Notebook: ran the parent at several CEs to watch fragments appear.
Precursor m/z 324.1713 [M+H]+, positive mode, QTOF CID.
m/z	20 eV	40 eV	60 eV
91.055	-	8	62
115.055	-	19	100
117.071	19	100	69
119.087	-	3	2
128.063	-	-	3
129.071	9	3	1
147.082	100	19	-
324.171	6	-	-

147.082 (C10H11O+) dominates at low energy and 115.055 (C9H7+) at high energy.
1. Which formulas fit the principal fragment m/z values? 147.082 C10H11O+, 117.071 C9H9+, 115.055 C9H7+, 91.055 C7H7+
2. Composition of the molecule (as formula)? C19H21N3O2
3. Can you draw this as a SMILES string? CCc1nn(Cc2cccc3c2CCOC3)c(=O)c(C#N)c1CC
